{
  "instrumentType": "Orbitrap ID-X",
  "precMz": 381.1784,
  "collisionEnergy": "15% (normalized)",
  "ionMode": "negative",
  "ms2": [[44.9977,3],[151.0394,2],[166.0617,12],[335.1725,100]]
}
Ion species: [M+HCOO]-
Neutral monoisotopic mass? 336.1798
What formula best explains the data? C16H24N4O4
Deduced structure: COc1ncc(NC(=O)NC2CC(C)(C)OC2(C)C)cc1C(N)=O
